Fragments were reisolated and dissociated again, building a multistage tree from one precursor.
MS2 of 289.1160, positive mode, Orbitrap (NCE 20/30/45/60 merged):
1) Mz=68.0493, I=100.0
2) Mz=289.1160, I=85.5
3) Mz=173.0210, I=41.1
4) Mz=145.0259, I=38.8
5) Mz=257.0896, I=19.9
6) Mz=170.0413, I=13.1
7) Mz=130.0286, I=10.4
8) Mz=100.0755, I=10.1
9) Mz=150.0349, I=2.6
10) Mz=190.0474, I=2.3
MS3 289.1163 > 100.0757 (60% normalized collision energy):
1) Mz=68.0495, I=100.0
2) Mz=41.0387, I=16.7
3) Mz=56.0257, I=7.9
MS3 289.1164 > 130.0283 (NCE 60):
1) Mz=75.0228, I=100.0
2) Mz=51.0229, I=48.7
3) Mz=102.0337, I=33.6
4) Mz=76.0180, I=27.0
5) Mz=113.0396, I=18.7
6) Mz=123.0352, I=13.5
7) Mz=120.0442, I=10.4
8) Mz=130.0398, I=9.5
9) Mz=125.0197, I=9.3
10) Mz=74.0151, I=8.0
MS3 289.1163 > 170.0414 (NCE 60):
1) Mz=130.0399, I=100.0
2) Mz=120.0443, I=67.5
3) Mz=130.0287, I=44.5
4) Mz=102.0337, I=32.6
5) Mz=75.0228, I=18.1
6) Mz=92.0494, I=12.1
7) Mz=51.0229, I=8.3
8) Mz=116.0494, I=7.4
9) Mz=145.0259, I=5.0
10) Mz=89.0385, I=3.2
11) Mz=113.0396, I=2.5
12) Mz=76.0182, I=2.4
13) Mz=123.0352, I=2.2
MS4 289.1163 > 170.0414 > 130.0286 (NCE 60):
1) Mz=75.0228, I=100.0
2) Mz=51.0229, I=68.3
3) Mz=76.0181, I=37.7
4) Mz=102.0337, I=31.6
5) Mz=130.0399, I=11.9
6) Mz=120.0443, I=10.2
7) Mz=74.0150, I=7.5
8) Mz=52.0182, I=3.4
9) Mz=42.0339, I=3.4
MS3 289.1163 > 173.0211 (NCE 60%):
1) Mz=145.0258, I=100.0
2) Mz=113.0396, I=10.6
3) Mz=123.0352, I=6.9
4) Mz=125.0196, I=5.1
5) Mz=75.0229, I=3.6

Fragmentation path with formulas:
C13H16F3N2O2+ -(C8H6F3NO)-> C5H10NO+
C13H16F3N2O2+ -(C5H12F3NO)-> C8H4NO+
C13H16F3N2O2+ -(C5H10FNO)-> C8H6F2NO+ -(F2H2)-> C8H4NO+
C13H16F3N2O2+ -(C5H12N2O)-> C8H4F3O+
Adduct: [M+H]+. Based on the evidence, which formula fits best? C13H15F3N2O2. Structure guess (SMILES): COC1CNCC1NC(=O)c1ccccc1C(F)(F)F.
